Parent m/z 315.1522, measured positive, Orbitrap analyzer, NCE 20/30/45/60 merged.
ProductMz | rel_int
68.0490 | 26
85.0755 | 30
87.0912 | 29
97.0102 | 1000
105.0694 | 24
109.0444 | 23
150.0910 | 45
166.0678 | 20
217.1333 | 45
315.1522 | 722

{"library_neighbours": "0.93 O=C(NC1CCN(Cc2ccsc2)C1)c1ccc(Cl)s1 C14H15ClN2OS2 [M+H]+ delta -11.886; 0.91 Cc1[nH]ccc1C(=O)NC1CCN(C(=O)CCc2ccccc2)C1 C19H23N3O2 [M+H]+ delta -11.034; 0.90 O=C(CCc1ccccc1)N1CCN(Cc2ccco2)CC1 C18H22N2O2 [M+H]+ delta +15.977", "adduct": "[M+H]+", "neutral_mass": "314.1453", "candidate_formulas": "C18H22N2OS (-1.1 ppm), C13H25F2O4P (-3.0 ppm), C20H23ClO (+3.8 ppm), C11H19FN8S (+3.8 ppm); 18 CHNOPSFCl formulas within 5 ppm", "formula": "C18H22N2OS", "groups": "amide, tertiary amine, benzene ring, pyrrolidine, thiophene", "smiles": "Cc1cccc(CC(=O)NC2CCN(Cc3ccsc3)C2)c1"}
